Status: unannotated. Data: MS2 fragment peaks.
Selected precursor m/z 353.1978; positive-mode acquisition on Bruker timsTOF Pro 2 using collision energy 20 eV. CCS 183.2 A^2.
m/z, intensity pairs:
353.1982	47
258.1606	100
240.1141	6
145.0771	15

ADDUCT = [M+H]+
NEUTRAL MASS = 352.1899
FORMULA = C20H24N4O2
SMILES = COC1CC(COc2cccnc2)N(Cc2cn3cc(C)ccc3n2)C1
